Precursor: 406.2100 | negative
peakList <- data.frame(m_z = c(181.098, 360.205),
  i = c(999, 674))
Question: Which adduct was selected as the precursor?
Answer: [M+HCOO]-
Question: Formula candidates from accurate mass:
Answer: C18H27N5O3 (+1.1 ppm), C16H32N3O4P (-3.4 ppm), C18H27F4N3 (-6.4 ppm); 25 CHNOPSFCl formulas within 10 ppm
Question: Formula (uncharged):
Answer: C18H27N5O3
Question: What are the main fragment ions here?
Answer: 360.205 C18H26N5O3-; 181.098 C9H13N2O2-
Question: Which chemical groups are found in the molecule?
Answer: amide, urea, pyridine, morpholine
Question: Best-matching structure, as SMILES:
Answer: NC(=O)C1CCCCCC1NC(=O)Nc1ccc(N2CCOCC2)nc1
Question: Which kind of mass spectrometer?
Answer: Bruker timsTOF Pro 2
Question: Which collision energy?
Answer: 20 eV
Question: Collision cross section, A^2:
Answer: 208.2
